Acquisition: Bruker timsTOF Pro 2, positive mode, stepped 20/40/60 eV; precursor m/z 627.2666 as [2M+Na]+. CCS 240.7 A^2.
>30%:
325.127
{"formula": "C15H18N4O3", "fragments": "325.127 C15H18N4NaO3+", "groups": "amide; nitrile; pyrimidine; alkyne", "name": "2-(5-cyano-3-methyl-2,6-dioxo-1,2,3,6-tetrahydropyrimidin-1-yl)-N-(3-ethylpent-1-yn-3-yl)acetamide", "smiles": "C#CC(CC)(CC)NC(=O)Cn1c(=O)c(C#N)cn(C)c1=O"}
